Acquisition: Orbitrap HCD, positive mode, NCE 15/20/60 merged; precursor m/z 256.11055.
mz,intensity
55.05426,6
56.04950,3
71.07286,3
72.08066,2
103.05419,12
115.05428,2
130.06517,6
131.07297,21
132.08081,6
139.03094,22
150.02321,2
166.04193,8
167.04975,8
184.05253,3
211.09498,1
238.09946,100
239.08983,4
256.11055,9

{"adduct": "[M+H]+", "formula": "C13H18ClNO2", "neutral_losses": "H2O (water) to 238.09946", "class": "Organoheterocyclic compounds > Oxazinanes", "name": "Radafaxine", "smiles": "CC1NC(C)(C)COC1(O)c1cccc(Cl)c1"}
